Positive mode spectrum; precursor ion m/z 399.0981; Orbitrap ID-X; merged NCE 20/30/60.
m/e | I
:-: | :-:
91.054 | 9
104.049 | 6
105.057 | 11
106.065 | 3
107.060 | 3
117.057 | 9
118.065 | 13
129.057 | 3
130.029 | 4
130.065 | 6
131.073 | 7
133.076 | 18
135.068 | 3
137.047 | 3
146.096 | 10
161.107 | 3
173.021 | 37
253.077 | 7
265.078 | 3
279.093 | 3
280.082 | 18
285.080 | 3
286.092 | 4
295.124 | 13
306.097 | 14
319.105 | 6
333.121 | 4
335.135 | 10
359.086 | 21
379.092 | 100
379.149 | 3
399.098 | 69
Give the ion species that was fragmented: [M+H]+
What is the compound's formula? C18H17F3N2O3S
Compound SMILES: O=C(Nc1ccc(N2CCCCS2(=O)=O)cc1)c1ccccc1C(F)(F)F
